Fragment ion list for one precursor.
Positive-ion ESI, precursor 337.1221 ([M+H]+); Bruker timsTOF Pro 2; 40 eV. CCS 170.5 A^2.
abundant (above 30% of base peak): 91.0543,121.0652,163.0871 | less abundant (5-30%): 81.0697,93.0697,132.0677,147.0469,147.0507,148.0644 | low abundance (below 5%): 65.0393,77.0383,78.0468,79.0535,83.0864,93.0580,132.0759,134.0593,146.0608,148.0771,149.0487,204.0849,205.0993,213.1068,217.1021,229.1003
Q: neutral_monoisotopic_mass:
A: 336.1144
Q: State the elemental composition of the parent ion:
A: C16H21N2O4S+
Q: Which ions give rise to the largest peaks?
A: 163.0871 C9H11N2O+, 148.0644 C8H8N2O+, 121.0652 C8H9O+, 91.0543 C7H7+, 81.0697 C6H9+
Q: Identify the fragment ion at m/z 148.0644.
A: C8H8N2O+
Q: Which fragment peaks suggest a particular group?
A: 91.0543 = benzyl/tropylium; 77.0383 = phenyl
Q: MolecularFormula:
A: C16H20N2O4S
Q: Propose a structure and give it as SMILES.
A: COc1ccccc1Cc1noc(CC2CCCS(=O)(=O)C2)n1
